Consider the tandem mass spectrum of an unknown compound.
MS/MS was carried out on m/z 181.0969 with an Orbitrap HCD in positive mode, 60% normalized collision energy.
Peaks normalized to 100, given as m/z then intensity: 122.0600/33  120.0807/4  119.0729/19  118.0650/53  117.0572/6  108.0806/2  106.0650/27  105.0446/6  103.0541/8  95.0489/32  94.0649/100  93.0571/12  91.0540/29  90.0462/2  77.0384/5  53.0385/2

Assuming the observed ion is [M+H]+, M is 181.0969 - 1.0073 = 180.0896 Da.
Exam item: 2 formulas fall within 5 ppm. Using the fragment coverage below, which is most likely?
C9H12N2O2 -1.4 ppm, 100%
C4H13ClN6 +3.3 ppm, 0%
C9H12N2O2 accounts for m/z 94.0649 as C6H8N+, something the runner-up C4H13ClN6 cannot do.
Most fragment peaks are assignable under C9H12N2O2, so it is kept (-1.4 ppm, RDBE 5).
Interpretation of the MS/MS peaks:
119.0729 C8H9N+, loss of CH4NO2
118.0650 C8H8N+, loss of CH5NO2
106.0650 C7H8N+, loss of glycine (C2H5NO2)
94.0649 C6H8N+, loss of C3H5NO2
91.0540 C7H7+, loss of C2H6N2O2; benzyl/tropylium
For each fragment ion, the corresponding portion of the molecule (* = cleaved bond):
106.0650 *Cc1ccc(N)cc1
94.0649 *c1ccc(N)cc1
91.0540 *Cc1ccc(*)cc1
Structure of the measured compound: 4-Amino-L-Phenylalanine, C9H12N2O2, Nc1ccc(CC(N)C(=O)O)cc1.
Natural-product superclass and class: Amino acids and Peptides > Small peptides
